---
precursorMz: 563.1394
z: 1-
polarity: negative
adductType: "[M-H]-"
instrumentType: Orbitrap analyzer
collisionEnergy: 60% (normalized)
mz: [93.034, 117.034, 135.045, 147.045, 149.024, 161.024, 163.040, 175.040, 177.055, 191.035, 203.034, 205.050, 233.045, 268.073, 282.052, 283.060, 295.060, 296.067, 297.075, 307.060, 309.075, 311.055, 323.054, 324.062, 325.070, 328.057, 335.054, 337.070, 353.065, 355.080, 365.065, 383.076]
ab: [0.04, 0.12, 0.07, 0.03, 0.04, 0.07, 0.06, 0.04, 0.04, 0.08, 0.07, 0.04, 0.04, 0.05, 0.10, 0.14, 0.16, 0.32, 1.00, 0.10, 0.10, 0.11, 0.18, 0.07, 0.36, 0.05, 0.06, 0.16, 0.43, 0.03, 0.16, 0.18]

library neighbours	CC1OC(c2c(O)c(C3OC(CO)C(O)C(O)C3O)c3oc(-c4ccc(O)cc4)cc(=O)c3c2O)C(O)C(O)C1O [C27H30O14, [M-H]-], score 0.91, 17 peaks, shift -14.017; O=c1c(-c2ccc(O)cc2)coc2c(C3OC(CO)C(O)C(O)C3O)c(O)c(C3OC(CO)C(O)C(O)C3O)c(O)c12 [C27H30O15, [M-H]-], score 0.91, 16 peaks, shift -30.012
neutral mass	564.1479
formula	C26H28O14
rdbe	13
class	Flavonoid glycosides
np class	Shikimates and Phenylpropanoids; Flavonoids; Flavones
smiles	O=c1cc(-c2ccc(O)cc2)oc2c(C3OCC(O)C(O)C3O)c(O)c(C3OC(CO)C(O)C(O)C3O)c(O)c12
name	Schaftoside
reported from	Passiflora incarnata, Vitex polygama, Vitex lucens, Viola philippica and 39 more
